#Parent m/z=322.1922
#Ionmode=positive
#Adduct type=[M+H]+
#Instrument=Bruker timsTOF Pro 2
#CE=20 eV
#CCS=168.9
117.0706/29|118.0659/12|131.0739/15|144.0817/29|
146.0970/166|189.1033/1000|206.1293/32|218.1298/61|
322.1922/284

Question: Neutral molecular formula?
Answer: C20H23N3O
Question: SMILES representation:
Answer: O=C(NC1CC1c1ccccc1)N1CCC(Cc2ccncc2)C1
